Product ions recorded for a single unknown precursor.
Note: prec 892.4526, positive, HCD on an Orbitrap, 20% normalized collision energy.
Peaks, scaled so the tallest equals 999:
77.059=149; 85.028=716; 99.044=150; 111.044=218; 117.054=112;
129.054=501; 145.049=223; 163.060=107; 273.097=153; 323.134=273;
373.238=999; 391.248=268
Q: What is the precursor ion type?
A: [M+NH4]+
Q: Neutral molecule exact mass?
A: 874.4198
Q: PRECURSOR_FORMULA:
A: C42H70NO19+
Q: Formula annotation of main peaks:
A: 391.248 C23H35O5+; 373.238 C23H33O4+; 145.049 C6H9O4+; 129.054 C6H9O3+; 85.028 C4H5O2+
Q: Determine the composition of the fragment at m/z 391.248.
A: C23H35O5+
Q: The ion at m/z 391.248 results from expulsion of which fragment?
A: C19H35NO14
Q: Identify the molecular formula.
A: C42H66O19
Q: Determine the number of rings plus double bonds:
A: 10
Q: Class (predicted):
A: Organooxygen compounds / Carbohydrates and carbohydrate conjugates
Q: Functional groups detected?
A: lactone, alcohol, methoxy, glycoside
Q: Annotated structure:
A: COC1C(O)C(OC2CCC3(C)C(CCC45CCC6C7(COC(=O)C7)OC4(O)C6(C)CCC35)C2)OC(C)C1OC1OC(CO)C(OC2OC(CO)C(O)C(O)C2O)C(O)C1O
